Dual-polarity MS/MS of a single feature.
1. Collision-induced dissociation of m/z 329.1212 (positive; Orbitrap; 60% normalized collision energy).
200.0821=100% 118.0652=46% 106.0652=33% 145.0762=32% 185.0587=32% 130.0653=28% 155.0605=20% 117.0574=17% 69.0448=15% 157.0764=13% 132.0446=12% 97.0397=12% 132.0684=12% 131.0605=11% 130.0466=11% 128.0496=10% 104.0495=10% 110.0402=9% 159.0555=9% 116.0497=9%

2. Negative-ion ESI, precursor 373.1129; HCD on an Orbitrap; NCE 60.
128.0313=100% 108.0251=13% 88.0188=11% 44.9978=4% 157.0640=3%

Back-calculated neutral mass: 328.1139 from 329.1212 as [M+H]+; 328.1147 from 373.1129 as [M+HCOO]-.
Question: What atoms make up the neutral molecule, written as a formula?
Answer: C17H14F2N4O
Question: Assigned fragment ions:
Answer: from the [M+HCOO]- precursor, 128.0313 C6H4F2N-, 108.0251 C6H3FN-, 88.0188 C6H2N-
Question: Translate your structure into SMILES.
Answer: c1(F)cc(F)ccc1NC(=O)Nc1cnn(C)c1-c1ccccc1
